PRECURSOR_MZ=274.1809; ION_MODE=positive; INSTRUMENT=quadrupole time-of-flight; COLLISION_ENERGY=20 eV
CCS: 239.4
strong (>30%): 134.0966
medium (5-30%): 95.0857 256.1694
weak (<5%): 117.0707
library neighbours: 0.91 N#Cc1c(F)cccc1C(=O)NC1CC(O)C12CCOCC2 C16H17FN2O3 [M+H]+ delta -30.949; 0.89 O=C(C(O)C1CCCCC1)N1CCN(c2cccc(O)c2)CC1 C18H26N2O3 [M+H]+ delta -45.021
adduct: [M+H]+
neutral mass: 273.1729
formula: C17H23NO2
fragments: 256.1694 C17H22NO+, 134.0966 C9H12N+, 117.0707 C9H9+, 95.0857 C7H11+
rdbe: 7
smiles: c1ccc(C2(NC(=O)CC3(O)CCCCC3)CC2)cc1
